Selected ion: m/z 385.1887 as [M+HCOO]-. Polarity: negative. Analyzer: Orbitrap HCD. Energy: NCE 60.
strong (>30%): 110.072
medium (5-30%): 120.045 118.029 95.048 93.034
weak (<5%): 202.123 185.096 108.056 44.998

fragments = 120.045 C7H6NO-; 118.029 C7H4NO-; 110.072 C5H8N3-; 95.048 C4H5N3-; 93.034 C6H5O-
formula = C19H24N4O2
rdbe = 10
groups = urea; benzene ring; pyrazole
smiles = Cc1cc(NC(=O)NC2CC3(CCCC3)Oc3ccccc32)n(C)n1
